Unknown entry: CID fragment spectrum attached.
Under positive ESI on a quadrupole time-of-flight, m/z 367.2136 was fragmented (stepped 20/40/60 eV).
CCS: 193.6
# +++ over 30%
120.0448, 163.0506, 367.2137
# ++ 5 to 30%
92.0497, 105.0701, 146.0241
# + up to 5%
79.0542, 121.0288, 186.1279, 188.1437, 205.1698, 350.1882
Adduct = [M+H]+
Formula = C21H26N4O2
Smiles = O=C(N)Nc1ccc(C(=O)NCC2CCN(CCc3ccccc3)C2)cc1
